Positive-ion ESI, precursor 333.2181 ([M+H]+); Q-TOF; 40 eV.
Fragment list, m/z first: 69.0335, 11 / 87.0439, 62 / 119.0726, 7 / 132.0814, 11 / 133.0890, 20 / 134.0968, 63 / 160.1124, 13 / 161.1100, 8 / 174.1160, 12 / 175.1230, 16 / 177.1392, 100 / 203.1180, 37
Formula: C19H28N2O3
Precursor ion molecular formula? C19H29N2O3+
Major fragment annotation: 177.1392 C11H17N2+, 134.0968 C9H12N+, 87.0439 C4H7O2+
Assigned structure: Cc1cccc(N2CCN(C(=O)C3(OC(C)C)CCOC3)CC2)c1
